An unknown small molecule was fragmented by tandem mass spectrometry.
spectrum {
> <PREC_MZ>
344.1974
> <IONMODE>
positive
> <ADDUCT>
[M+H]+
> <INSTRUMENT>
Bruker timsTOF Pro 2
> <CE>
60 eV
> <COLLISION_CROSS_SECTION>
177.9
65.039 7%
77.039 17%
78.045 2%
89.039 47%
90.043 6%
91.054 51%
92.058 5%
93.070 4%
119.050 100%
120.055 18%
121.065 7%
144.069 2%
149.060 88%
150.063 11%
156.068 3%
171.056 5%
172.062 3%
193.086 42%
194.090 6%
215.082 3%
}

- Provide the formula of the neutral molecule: C19H25N3O3
- Annotation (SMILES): C1CCN(C(=O)c2ccc(OC)c(COCC)c2)CC1n1ccnc1
